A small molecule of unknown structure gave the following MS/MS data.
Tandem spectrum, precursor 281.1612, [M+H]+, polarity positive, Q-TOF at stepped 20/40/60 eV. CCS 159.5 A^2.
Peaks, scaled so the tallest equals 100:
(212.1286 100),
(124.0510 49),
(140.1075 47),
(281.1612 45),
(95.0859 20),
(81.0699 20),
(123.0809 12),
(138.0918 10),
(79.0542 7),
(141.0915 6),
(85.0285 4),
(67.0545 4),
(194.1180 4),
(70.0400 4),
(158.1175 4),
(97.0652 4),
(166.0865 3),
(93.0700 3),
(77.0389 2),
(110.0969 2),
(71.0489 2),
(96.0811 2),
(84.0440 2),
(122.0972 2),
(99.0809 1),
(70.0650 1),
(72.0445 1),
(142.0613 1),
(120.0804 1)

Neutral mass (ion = [M+H]+): 281.1612 - 1.0073 = 280.1539 Da.
Entry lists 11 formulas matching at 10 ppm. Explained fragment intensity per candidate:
C13H20N4O3 +1.4 ppm, 100%
C11H22F2N4S +2.1 ppm, 77%
C8H21ClN8O +4.4 ppm, 73%
C11H17FN8 -7.5 ppm, 93%
Checked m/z 141.0915 again - fits C8H13O2+ under C13H20N4O3, nothing fits under C11H17FN8.
Since C13H20N4O3 explains more fragment intensity than any rival, it was chosen (+1.4 ppm, RDBE 6).
Observed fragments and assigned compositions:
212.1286 C11H18NO3+, loss of C2H3N3
140.1075 C8H14NO+, loss of C5H7N3O2
124.0510 C5H6N3O+, loss of C8H15NO2
95.0859 C7H11+, loss of C6H10N4O3
81.0699 C6H9+, loss of C7H12N4O3
Substructure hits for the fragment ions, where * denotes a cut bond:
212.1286 *CCC(=O)N1CCCCC1CCC(=O)O
124.0510 *C(=O)CCn1cncn1
The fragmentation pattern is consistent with O=C(O)CCC1CCCCN1C(=O)CCn1cncn1, formula C13H20N4O3.
